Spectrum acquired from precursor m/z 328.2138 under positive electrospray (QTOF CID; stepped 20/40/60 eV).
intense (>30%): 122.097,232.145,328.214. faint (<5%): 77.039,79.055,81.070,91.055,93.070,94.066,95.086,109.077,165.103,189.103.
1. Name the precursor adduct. [M+H]+
2. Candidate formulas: C10H27ClFN9 (+1.0 ppm), C18H25N5O (+1.9 ppm), C16H30N3O2P (-3.2 ppm), C10H29N7O3S (+3.9 ppm), C15H29N5OS (-8.4 ppm); 17 CHNOPSFCl formulas within 10 ppm
3. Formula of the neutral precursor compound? C18H25N5O
4. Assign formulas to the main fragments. 232.145 C13H18N3O+; 189.103 C11H13N2O+; 165.103 C9H13N2O+; 122.097 C8H12N+; 95.086 C7H11+; 94.066 C6H8N+
5. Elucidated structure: Cn1nccc1CCN1CC2CCCC2(c2nnc(C3CC3)o2)C1
